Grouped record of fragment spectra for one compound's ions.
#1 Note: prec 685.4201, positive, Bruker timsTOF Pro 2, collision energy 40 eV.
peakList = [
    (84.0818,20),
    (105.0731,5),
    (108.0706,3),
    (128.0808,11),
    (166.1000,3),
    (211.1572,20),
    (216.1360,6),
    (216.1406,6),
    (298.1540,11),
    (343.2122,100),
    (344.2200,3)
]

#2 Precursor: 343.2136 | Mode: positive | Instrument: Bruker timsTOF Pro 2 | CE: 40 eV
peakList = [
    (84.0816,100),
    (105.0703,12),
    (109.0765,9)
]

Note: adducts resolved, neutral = 342.2064 from 685.4201 as [2M+H]+, 342.2063 from 343.2136 as [M+H]+.
Question: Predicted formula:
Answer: C19H26N4O2
Question: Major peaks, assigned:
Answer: from the [2M+H]+ precursor, 343.2122 C19H27N4O2+, 298.1540 C17H20N3O2+, 211.1572 C10H19N4O+, 128.0808 C5H10N3O+, 84.0818 C5H10N+
Question: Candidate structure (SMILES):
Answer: C1CCN(C(=O)Cc2ccccc2C)C(c2nnc(CN(C)C)o2)C1
